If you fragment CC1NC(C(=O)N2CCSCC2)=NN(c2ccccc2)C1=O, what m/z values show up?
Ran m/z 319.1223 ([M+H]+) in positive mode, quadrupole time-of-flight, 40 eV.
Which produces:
69.045 (14)
70.029 (16)
77.038 (3)
85.011 (4)
87.026 (27)
92.050 (53)
102.002 (5)
102.037 (4)
104.054 (5)
118.053 (5)
118.066 (5)
119.061 (9)
120.044 (2)
120.082 (2)
130.033 (100)
133.076 (3)
145.041 (3)
146.060 (6)
160.087 (52)
